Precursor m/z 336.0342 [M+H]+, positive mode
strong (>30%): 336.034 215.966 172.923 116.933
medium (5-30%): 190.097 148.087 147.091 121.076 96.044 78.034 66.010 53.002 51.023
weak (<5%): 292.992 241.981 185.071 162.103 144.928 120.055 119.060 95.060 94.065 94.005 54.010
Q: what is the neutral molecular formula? C14H14BrN3O2
Predicted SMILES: O=C(c1ccc(Br)o1)N1CCN(c2ccccn2)CC1
MS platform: Orbitrap ID-X, MSn scans merged into one pseudo-MS2
Energy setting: NCE 20/40/45/60 merged
